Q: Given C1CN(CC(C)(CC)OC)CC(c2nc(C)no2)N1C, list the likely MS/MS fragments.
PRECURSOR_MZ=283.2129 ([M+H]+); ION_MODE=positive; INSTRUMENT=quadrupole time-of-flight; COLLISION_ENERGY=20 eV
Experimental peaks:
97.0766 / 14, 167.1551 / 40, 199.1811 / 100, 251.1876 / 14, 283.2135 / 18
